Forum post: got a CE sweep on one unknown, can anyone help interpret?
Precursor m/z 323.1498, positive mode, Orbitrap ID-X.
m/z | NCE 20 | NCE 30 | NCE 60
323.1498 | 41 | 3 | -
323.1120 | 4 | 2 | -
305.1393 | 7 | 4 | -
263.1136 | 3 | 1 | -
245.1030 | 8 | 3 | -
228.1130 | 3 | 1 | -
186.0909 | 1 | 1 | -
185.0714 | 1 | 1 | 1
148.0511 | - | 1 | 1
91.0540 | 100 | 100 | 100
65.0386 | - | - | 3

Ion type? [M+H]+. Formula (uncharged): C18H18N4O2. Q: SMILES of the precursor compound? O=C1CC(Cn2ccn3nccc3c2=O)CN1Cc1ccccc1.
